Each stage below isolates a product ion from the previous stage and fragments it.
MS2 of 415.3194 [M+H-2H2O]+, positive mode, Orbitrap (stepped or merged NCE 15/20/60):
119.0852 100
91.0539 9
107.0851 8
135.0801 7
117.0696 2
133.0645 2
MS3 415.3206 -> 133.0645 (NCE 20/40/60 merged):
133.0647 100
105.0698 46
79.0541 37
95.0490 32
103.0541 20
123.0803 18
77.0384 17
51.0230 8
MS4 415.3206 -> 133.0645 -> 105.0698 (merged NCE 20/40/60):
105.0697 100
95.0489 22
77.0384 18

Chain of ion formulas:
C27H43O3+ -(C18H34O2)-> C9H9O+ -(CO)-> C8H9+
What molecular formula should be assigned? C27H46O5. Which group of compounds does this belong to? Bile acids, alcohols and derivatives. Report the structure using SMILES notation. CCC1C(O)C2C(CC(O)C3(C)C(C(C)CC(C)C(=O)O)CCC23)C2(C)CCC(O)CC12.
